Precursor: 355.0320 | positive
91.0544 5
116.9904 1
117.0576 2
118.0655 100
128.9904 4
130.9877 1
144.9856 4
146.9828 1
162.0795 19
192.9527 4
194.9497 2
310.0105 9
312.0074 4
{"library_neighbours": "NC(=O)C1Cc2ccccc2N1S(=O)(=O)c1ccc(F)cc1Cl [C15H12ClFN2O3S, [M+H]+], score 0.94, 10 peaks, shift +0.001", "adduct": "[M+H]+", "neutral_mass": "354.0241", "candidate_formulas": "C13H11N2O8P (-1.6 ppm), C15H12ClFN2O3S (+1.7 ppm), C11H16ClF4O2PS (+3.9 ppm), C12H10ClF3N2O5 (+4.8 ppm), C20H12Cl2O2 (+9.3 ppm); 159 CHNOPSFCl formulas within 10 ppm", "formula": "C15H12ClFN2O3S", "smiles": "NC(=O)C1Cc2ccccc2N1S(=O)(=O)c1ccc(Cl)cc1F", "instrument": "Bruker timsTOF Pro 2", "collision_energy": "20/40/60 eV combined", "ccs": "172.9"}
